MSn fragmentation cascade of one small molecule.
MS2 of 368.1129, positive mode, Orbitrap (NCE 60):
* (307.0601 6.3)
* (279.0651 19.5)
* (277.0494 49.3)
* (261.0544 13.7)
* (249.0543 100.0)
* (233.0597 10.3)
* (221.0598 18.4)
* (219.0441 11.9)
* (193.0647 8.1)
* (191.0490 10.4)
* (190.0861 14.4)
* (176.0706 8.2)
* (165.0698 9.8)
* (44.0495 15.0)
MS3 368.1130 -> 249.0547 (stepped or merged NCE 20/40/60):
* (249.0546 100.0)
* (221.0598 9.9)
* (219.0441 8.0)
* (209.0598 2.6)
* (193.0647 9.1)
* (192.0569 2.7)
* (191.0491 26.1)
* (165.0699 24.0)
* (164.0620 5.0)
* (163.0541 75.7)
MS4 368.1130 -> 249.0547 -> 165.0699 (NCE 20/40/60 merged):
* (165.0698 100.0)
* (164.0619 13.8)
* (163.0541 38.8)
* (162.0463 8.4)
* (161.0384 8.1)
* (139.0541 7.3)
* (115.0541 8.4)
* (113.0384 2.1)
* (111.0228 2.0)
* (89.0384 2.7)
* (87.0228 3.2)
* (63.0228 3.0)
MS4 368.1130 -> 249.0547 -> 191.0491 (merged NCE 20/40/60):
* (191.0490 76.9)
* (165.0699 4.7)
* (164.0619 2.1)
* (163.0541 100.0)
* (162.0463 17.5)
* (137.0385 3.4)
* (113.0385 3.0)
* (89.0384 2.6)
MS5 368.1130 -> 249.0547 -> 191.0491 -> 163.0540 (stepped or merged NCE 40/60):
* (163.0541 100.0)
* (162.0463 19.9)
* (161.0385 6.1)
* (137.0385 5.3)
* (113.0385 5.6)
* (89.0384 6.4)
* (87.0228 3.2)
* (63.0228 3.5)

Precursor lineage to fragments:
C20H18NO6+ -(C4H9NO3)-> C16H9O3+ -(C2H2O2)-> C14H7O+ -(CO)-> C13H7+
Q: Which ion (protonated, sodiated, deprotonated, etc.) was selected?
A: [M+H]+
Q: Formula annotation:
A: C20H17NO6
Q: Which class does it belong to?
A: Phthalide isoquinolines
Q: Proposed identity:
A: bicuculline
Q: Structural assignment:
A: c1cc2c(c3c1OCO3)C(=O)OC2C1c2cc3c(cc2CCN1C)OCO3
Q: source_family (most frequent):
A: Papaveraceae
